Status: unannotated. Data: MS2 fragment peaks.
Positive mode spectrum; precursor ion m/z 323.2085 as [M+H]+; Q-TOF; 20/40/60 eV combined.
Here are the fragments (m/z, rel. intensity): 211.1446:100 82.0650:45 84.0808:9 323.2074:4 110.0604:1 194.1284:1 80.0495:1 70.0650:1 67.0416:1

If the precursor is [M+H]+, then M = 323.2085 - 1.0073 = 322.2012 Da.
Got 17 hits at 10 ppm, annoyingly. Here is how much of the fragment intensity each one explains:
C9H26N10OS +0.1 ppm, 99%
C16H26N4O3 +2.3 ppm, 100%
C9H23FN10O2 +7.1 ppm, 100%
Candidate C16H26N4O3 preferred (+2.3 ppm, RDBE 6); candidates such as C9H23FN10O2 achieve the same coverage only with more heteroatom kinds.
The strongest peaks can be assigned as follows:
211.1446 C11H19N2O2+, loss of C5H8N2O
84.0808 C5H10N+, loss of C11H17N3O3
82.0650 C5H8N+, loss of C11H19N3O3
Likely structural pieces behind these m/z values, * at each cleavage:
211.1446 *C1CCCN1CC(=O)NCC1CCOC1
84.0808 *CN1CCCC1*
82.0650 *CN1CCCC1*
Identified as N-[(oxolan-3-yl)methyl]-2-{2-[5-(propan-2-yl)-1,2,4-oxadiazol-3-yl]pyrrolidin-1-yl}acetamide (C16H26N4O3); SMILES: CC(C)c1nc(C2CCCN2CC(=O)NCC2CCOC2)no1
